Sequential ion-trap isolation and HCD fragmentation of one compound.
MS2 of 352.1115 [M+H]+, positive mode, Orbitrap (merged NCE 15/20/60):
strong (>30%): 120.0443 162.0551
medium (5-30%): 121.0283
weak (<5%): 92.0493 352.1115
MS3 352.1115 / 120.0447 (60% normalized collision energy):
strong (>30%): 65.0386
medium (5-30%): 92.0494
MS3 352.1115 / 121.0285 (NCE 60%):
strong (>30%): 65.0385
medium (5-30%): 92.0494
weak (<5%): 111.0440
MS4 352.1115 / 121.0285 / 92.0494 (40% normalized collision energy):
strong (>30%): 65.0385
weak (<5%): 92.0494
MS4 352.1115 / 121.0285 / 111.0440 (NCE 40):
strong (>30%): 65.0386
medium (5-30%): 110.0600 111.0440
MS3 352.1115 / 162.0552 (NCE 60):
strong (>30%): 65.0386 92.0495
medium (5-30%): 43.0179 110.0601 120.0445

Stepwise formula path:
C19H18N3O2S+, minus C12H12N2OS gives C7H6NO+
C19H18N3O2S+, minus C10H10N2S gives C9H8NO2+
Chemical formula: C19H17N3O2S. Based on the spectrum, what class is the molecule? Anilides. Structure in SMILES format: CC(=O)Nc1ccc(C(=O)Nc2cc(-c3cccs3)ccc2N)cc1. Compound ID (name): 4-(Acetylamino)-N-[2-amino-5-(2-thienyl)phenyl]benzamide.
